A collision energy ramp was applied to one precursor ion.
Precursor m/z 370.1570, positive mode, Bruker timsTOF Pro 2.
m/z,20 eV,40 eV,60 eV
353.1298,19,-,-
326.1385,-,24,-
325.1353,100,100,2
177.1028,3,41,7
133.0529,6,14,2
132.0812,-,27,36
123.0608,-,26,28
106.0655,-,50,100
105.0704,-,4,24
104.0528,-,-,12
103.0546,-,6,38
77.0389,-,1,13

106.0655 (C7H8N+) becomes the base peak at high energy, while 325.1353 (C19H18FN2O2+) holds that role at low energy.
Anyone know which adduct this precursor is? [M+H]+
Top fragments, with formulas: 353.1298 C20H18FN2O3+; 325.1353 C19H18FN2O2+; 177.1028 C10H13N2O+; 132.0812 C9H10N+; 123.0608 C8H8F+; 106.0655 C7H8N+; 105.0704 C8H9+; 103.0546 C8H7+
Neutral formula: C20H20FN3O3
Structure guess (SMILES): C(CN1C(=O)CC(Nc2ccc(CC(N)=O)cc2)C1=O)c1ccc(F)cc1
